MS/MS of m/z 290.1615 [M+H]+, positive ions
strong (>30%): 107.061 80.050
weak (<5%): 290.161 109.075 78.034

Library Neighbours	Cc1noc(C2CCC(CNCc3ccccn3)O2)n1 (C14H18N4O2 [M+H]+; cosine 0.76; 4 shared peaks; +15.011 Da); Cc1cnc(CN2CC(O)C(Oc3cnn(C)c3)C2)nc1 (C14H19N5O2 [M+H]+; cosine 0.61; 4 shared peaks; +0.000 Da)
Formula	C14H19N5O2
Fragments	107.061 C6H7N2+; 80.050 C5H6N+
Rdbe	8
Smiles	Cc1noc(C2CN(Cc3cccnc3N)CC(C)O2)n1
Name	3-{[(2R,6R)-2-methyl-6-(3-methyl-1,2,4-oxadiazol-5-yl)morpholin-4-yl]methyl}pyridin-2-amine
Instrument	Bruker timsTOF Pro 2
Collision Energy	stepped 20/40/60 eV
Ccs	172.6
